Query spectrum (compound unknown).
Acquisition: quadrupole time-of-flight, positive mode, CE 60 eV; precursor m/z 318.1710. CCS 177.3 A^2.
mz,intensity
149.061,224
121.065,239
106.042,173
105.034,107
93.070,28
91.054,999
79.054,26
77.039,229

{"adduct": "[M+H]+", "neutral_mass": "317.1627", "precursor_ion": "C18H24NO4+", "fragments": "149.061 C9H9O2+, 121.065 C8H9O+, 106.042 C7H6O+, 91.054 C7H7+, 77.039 C6H5+", "diagnostic_ions": "105.034 = benzoyl; 77.039 = phenyl", "formula": "C18H23NO4", "rdbe": "8", "groups": "carboxylic acid, amide, methoxy, benzene ring, piperidine", "smiles": "COc1cc(C(=O)N2CCC(C(=O)O)C3CCCC32)ccc1C"}
